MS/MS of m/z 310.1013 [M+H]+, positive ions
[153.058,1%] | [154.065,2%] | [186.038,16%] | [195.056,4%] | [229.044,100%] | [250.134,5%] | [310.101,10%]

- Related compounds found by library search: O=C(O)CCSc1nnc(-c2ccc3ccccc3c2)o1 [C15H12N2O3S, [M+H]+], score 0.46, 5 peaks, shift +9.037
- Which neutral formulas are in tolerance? C11H20ClF4NS (-0.3 ppm), C17H15N3OS (+1.4 ppm), C15H20NO2PS (-3.9 ppm); 48 CHNOPSFCl formulas within 10 ppm
- Molecular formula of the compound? C17H15N3OS
- Assigned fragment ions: 229.044 C12H9N2OS+, 195.056 C12H7N2O+
- Molecular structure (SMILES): CC(CCC#N)Sc1nnc(-c2ccc3ccccc3c2)o1
- Which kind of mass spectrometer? Bruker timsTOF Pro 2
- Which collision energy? 20 eV
- Collision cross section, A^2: 251.3
